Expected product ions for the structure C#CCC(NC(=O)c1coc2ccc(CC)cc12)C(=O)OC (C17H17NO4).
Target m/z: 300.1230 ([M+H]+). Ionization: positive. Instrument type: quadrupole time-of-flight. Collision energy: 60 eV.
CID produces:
m/z 91.0550; 0.56 / 102.0471; 0.49 / 115.0550; 0.96 / 117.0703; 0.20 / 127.0551; 0.04 / 130.0419; 1.00 / 158.0371; 0.17 / 173.0606; 0.95
